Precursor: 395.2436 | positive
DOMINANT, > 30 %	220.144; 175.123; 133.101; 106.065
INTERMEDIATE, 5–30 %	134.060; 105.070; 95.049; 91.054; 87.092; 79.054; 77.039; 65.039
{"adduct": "[M+H]+", "candidate_formulas": "C15H34N6O4S (+0.3 ppm), C23H30N4O2 (-1.4 ppm), C16H27FN10O (+2.5 ppm), C17H36Cl2N6 (-3.9 ppm), C17H35ClN4O4 (+4.2 ppm); 24 CHNOPSFCl formulas within 5 ppm", "formula": "C23H30N4O2", "fragments": "220.144 C12H18N3O+, 175.123 C11H15N2+, 106.065 C7H8N+", "groups": "amide; tertiary amine; urea; benzene ring; piperazine", "smiles": "O=C(NCc1c(C)cc(C)cc1C)N1CCN(C(C(N)=O)c2ccccc2)CC1", "instrument": "Orbitrap ID-X, MSn scans merged into one pseudo-MS2", "collision_energy": "merged NCE 15/20/40/60"}
